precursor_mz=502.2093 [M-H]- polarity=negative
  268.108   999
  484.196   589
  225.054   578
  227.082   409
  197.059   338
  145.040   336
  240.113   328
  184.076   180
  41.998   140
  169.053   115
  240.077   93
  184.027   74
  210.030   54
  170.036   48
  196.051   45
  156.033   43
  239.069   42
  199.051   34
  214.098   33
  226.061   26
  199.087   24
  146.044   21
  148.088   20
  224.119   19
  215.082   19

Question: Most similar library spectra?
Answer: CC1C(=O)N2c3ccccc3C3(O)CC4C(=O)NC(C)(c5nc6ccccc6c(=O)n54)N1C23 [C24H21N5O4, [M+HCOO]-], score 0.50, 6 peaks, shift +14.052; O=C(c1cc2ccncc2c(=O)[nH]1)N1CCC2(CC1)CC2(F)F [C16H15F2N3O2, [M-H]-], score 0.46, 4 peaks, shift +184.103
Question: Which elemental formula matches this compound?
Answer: C27H29N5O5
Question: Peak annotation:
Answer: 240.113 C14H14N3O-; 240.077 C13H10N3O2-; 227.082 C13H11N2O2-; 210.030 C11H4N3O2-; 197.059 C11H7N3O-; 184.076 C12H10NO-; 145.040 C8H5N2O-; 41.998 CNO-
Question: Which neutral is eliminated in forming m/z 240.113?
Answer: C13H14N2O4
Question: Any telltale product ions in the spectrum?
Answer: 41.998 = cyanate
Question: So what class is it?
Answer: Diazanaphthalenes / Benzodiazines
Question: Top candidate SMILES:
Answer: CC1(C)NC2N(C1=O)c1ccccc1C2(O)CC1C(=O)NC(O)(C(C)C)c2nc3ccccc3c(=O)n21
Question: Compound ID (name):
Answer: Scequinadoline I
Question: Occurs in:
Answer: Pseudallescheria boydii
Question: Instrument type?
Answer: Orbitrap ID-X, MSn scans merged into one pseudo-MS2
Question: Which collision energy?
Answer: merged NCE 15/20/40/60
